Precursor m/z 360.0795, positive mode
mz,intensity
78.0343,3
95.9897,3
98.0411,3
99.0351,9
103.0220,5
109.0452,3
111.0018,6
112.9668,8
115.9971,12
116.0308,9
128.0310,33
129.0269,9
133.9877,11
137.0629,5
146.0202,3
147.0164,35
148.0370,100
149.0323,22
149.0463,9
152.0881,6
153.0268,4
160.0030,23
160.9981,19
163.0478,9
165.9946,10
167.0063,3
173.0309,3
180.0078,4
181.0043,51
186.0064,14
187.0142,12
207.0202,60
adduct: [M+H]+
formula: C15H13F4N3OS
diagnostic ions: 109.0452 = fluorobenzyl
smiles: Cc1ccc(NC(=O)C(C)Sc2nccc(C(F)(F)F)n2)cc1F
instrument: Bruker timsTOF Pro 2
collision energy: 60 eV
ccs: 179.8
